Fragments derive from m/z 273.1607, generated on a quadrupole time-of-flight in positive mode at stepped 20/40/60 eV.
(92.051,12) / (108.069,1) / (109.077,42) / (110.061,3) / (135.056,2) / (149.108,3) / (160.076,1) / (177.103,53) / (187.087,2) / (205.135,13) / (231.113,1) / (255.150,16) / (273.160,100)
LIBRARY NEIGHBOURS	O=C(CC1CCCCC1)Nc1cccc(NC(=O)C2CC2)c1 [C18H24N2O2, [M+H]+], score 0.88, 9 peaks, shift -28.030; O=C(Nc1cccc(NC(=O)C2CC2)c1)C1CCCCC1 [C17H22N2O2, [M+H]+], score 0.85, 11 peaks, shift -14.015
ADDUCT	[M+H]+
NEUTRAL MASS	272.1525
CANDIDATE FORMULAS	C8H22ClFN6O (+2.4 ppm), C15H25ClO2 (-3.2 ppm), C16H20N2O2 (+3.5 ppm); 15 CHNOPSFCl formulas within 10 ppm
FORMULA	C16H20N2O2
PRECURSOR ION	C16H21N2O2+
SMILES	O=C(Nc1cccc(NC(=O)C2CC2)c1)C1CCCC1
